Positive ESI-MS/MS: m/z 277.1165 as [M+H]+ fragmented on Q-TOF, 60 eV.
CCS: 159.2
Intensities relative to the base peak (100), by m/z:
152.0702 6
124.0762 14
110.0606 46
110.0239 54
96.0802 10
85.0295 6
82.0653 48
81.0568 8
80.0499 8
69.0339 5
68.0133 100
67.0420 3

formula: C12H15F3N2O2
smiles: Cc1oc(C(C)C)nc1C(=O)N1CC(C(F)(F)F)C1
